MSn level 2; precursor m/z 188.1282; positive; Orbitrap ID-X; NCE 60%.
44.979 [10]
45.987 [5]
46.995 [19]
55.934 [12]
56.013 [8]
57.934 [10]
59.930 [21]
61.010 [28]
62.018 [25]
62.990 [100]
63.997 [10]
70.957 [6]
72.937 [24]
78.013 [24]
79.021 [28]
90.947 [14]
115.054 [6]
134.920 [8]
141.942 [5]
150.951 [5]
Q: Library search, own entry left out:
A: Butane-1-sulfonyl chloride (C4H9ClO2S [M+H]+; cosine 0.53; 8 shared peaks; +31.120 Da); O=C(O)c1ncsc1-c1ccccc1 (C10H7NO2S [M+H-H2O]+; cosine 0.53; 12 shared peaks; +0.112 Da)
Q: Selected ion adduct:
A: [M+H-H2O]+
Q: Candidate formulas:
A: C9H19NO4 (+0.4 ppm)
Q: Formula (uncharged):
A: C9H19NO4
Q: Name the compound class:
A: Fatty amides
Q: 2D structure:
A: CC(C)(CO)C(O)C(=O)NCCCO
